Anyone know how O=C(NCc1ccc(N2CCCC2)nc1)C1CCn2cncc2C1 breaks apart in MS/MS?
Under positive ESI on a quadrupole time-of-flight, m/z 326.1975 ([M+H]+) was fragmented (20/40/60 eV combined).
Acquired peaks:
dominant, above 30% of base peak	161.108 / 326.198
intermediate, 5-30%	106.065 / 121.077 / 133.077 / 166.098
minor, below 5%	178.098
Ion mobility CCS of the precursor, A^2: 174.5
